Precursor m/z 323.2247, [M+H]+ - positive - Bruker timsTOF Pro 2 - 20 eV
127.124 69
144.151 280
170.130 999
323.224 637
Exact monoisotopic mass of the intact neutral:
322.2169
Which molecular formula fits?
C17H27FN4O
IHD?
6
In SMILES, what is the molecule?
c1(CCNC(=O)NCC2CN(C)CCN2C)ccc(F)cc1C
